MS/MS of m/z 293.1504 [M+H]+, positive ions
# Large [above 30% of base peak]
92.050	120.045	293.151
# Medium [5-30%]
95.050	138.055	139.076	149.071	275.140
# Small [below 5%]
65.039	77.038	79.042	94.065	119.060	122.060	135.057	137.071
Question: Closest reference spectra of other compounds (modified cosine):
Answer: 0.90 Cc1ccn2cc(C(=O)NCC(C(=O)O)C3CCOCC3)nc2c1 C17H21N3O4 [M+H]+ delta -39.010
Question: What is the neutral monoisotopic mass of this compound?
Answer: 292.1423
Question: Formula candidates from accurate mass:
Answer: C8H17F5N6 (-1.2 ppm), C15H20N2O4 (+2.8 ppm), C13H17FN6O (-5.7 ppm), C15H20F4O (-6.5 ppm), C10H20F4N2O3 (+7.3 ppm); 24 CHNOPSFCl formulas within 10 ppm
Question: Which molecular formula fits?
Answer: C15H20N2O4
Question: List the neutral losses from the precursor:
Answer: H2O (water) to 275.140
Question: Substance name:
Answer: 3-[(4-methylpyridin-3-yl)formamido]-2-(oxan-4-yl)propanoic acid
Question: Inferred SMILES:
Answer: O1CCC(C(CNC(=O)c2cnccc2C)C(=O)O)CC1
Question: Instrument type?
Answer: Bruker timsTOF Pro 2
Question: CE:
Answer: 20/40/60 eV combined
Question: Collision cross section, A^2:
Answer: 174.0
